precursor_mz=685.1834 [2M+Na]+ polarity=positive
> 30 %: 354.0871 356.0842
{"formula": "C18H18ClNO3", "instrument": "Bruker timsTOF Pro 2", "collision_energy": "40 eV", "ccs": "252.0"}
